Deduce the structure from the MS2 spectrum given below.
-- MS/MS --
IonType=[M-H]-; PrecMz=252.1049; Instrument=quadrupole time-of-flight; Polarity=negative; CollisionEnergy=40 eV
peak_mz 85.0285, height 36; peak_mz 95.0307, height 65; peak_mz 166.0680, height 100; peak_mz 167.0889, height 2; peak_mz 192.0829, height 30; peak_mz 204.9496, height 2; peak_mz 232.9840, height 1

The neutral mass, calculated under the [M-H]- assumption, is 252.1049 + 1.0073 = 253.1122 Da.
14 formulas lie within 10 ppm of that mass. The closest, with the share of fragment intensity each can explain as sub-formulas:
C6H16FN7OS +0.3 ppm, 99%
C13H16FNO3 +3.0 ppm, 99%
C7H17FN5O2P +7.1 ppm, 99%
C6H13F2N7O2 +9.1 ppm, 99%
Equally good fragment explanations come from C13H16FNO3 and C6H13F2N7O2. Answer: C13H16FNO3, with +3.0 ppm error and RDBE 6.
Product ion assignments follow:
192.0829 C11H11FNO-, loss of acetic acid (C2H4O2)
166.0680 C9H9FNO-, loss of C4H6O2
95.0307 C6H4F-, loss of C7H11NO3
85.0285 C4H5O2-, loss of C9H10FNO
Interpreted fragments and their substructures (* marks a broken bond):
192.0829 *C(C)NC(=O)c1cc(F)ccc1CC
166.0680 *NC(=O)c1cc(F)ccc1CC
95.0307 *c1ccc(F)cc1*
85.0285 *C(C)CC(=O)O
Candidate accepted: CCc1ccc(F)cc1C(=O)NC(C)CC(=O)O, C13H16FNO3.
